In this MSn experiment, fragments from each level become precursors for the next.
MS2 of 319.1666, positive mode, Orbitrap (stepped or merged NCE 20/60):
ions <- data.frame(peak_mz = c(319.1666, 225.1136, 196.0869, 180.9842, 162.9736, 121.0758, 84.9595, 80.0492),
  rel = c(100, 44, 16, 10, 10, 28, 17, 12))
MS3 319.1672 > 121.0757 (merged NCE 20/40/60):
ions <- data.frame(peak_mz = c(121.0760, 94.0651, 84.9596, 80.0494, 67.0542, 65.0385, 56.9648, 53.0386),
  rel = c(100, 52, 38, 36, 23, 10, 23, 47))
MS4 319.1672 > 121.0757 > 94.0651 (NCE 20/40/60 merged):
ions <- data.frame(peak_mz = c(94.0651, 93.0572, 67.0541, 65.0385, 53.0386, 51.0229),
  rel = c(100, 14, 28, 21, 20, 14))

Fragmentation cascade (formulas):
C18H19N6+ -(C11H10N4)-> C7H9N2+ -(CHN)-> C6H8N+
How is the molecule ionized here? [M+H]+. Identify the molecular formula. C18H18N6. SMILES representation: c1cncc(-c2nc3c(c(N4CCc5cn[nH]c5C4)n2)CCC3)c1.
